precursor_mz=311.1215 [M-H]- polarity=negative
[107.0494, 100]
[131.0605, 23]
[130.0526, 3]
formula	C18H20N2OS
fragments	131.0605 C8H7N2-; 107.0494 C7H7O-
smiles	Cc1cccc(OCCCSCc2nc3ccccc3[nH]2)c1
instrument	Orbitrap ID-X
collision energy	NCE 60
